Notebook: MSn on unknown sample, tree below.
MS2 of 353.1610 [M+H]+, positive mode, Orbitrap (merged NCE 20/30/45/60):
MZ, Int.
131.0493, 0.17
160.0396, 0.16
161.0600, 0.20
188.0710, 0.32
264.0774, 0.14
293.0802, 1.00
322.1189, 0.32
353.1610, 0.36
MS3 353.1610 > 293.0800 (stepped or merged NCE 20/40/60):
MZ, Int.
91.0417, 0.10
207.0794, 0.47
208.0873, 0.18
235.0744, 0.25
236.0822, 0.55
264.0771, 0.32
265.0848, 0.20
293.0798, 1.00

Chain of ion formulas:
C19H21N4O3+ -(C3H10N)-> C16H11N3O3+
{"formula": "C19H20N4O3", "class": "Benzodiazepines", "smiles": "CNC(=O)N1N=C(c2ccc(N)cc2)c2cc3c(cc2CC1C)OCO3"}
